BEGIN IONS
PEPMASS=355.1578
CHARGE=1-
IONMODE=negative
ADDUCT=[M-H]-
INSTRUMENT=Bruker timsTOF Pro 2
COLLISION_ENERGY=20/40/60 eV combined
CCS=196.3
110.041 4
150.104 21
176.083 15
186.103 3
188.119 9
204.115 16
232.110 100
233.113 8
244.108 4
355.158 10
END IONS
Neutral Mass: 356.1649
Formula: C19H21FN4O2
Smiles: c1(C2CCCC2)cc(NC(=O)C2CC(=O)N(c3ccccc3F)C2)n[nH]1
